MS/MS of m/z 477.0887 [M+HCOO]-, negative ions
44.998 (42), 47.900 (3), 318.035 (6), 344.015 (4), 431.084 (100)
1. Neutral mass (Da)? 432.0911
2. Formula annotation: C21H21ClN2O4S
3. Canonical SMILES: O=C(CS(=O)(=O)c1cn(Cc2ccc(Cl)cc2)c2ccccc12)N1CCOCC1
4. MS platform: Orbitrap ID-X
5. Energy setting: NCE 20%
